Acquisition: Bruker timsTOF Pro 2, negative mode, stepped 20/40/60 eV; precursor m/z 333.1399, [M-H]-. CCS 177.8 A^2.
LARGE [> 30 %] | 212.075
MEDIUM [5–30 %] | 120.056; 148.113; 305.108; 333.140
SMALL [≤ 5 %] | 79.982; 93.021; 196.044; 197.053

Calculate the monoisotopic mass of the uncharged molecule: 334.1463. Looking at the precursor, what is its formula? C16H21N4O2S-. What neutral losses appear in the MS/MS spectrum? C2H4 (ethylene) to 305.108. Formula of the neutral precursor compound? C16H22N4O2S. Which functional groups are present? sulfonamide; benzene ring. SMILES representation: CCc1ccc(S(=O)(=O)NC2(c3nnc[nH]3)CCC2)cc1CC.
